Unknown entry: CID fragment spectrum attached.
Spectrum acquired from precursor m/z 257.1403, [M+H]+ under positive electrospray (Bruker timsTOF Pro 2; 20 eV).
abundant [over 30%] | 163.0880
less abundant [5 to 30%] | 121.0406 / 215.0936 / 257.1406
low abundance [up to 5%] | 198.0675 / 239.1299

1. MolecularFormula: C14H16N4O
2. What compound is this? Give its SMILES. CC(C)Nc1ccc(C(=O)Nc2ccccn2)cn1
